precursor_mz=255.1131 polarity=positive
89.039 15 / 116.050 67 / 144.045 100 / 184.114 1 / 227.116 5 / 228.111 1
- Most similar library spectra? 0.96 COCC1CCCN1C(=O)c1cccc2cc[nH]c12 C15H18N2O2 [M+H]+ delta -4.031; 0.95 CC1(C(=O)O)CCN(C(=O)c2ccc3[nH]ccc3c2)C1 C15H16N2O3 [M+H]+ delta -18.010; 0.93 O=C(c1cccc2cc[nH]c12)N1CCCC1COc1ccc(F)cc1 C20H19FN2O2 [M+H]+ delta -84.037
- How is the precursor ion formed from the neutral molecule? [M+H-CH3OH]+
- Candidate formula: C16H18N2O3
- formula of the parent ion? C15H15N2O2+
- Going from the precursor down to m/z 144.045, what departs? C6H9NO
- Which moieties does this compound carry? ester; amide; methoxy; benzene ring; indole
- Please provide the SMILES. COC(=O)C1(NC(=O)c2cccc3cc[nH]c23)CCCC1
- Which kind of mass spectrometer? Bruker timsTOF Pro 2
- Which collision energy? stepped 20/40/60 eV
- CCS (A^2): 158.3
